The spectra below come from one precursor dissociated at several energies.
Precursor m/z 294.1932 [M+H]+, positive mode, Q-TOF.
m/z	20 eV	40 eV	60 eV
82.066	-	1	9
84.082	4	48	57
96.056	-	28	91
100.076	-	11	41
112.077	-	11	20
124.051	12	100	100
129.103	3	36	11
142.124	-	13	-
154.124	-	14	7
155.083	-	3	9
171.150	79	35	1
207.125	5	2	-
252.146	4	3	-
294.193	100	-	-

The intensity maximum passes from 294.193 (C14H24N5O2+) at low energy to 124.051 (C5H6N3O+) at high energy.
{"formula": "C14H23N5O2", "smiles": "Cc1n[nH]c(CC(=O)N2CC(C)C(N3CCOCC3)C2)n1"}
